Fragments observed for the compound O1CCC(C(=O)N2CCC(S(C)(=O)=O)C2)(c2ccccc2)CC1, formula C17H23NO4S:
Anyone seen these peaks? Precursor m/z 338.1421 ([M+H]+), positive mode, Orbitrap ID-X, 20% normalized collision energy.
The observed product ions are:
strong (>30%): 161.0960 [C11H13O+] 150.0583 [C5H12NO2S+]
medium (5-30%): 338.1413 [C17H24NO4S+] 143.0855 [C11H11+]
weak (<5%): 117.0699 [C9H9+]
